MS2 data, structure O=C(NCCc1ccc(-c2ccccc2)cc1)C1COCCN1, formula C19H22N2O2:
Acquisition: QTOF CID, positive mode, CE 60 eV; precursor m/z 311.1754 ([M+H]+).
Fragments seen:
over 30%	86.0608	165.0707	166.0778
5 to 30%	141.0694	153.0698	178.0784	179.0857	181.1019
